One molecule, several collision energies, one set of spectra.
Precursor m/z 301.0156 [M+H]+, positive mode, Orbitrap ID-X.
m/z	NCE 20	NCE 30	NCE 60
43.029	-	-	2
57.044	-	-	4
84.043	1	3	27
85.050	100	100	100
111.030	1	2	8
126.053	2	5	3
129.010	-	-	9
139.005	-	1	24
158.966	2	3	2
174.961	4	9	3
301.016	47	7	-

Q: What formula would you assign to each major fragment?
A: 85.050 C2H5N4+; 84.043 C2H4N4+
Q: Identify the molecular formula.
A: C10H9ClN4O3S
Q: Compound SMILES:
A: O=C(CS(=O)(=O)c1ccc(Cl)cc1)Nc1ncn[nH]1
